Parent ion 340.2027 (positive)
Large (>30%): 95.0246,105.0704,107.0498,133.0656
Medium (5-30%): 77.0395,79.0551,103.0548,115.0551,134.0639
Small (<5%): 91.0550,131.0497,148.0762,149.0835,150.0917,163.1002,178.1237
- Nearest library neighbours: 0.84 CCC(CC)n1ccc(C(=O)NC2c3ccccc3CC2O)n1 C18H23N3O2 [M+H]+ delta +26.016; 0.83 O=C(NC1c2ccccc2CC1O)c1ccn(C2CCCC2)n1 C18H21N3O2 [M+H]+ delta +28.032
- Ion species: [M+H]+
- Formula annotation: C20H25N3O2
- Main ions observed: 133.0656 C9H9O+; 107.0498 C7H7O+; 105.0704 C8H9+; 95.0246 C4H3N2O+; 77.0395 C6H5+
- Which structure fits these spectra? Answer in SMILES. CCOc1ccc(C2CC2NC(=O)c2ccnn2C2CCCC2)cc1
- What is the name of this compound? 1-cyclopentyl-N-[(1R,2S)-2-(4-ethoxyphenyl)cyclopropyl]-1H-pyrazole-5-carboxamide
- Instrument: Bruker timsTOF Pro 2
- Which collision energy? 60 eV
- Collision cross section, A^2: 197.6
